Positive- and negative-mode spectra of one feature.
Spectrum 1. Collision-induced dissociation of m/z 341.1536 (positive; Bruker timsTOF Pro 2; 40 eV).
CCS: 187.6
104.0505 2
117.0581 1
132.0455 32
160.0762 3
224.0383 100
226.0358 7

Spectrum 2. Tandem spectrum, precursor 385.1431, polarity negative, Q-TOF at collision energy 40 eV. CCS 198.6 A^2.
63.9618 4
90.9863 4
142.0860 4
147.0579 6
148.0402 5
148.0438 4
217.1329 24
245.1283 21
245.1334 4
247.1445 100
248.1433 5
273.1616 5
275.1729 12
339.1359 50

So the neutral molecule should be 340.1463 from 341.1536 as [M+H]+; 340.1449 from 385.1431 as [M+HCOO]-.
formula	C16H24N2O4S
fragments	from the [M+HCOO]- precursor, 339.1359 C16H23N2O4S-; 275.1729 C16H23N2O2-; 247.1445 C14H19N2O2-; 245.1283 C14H17N2O2-; 217.1329 C13H17N2O-
smiles	CC(C)CC(CO)NC(=O)c1ccc(N2CCCS2(=O)=O)cc1
name	4-(1,1-dioxo-1lambda6,2-thiazolidin-2-yl)-N-(1-hydroxy-4-methylpentan-2-yl)benzamide
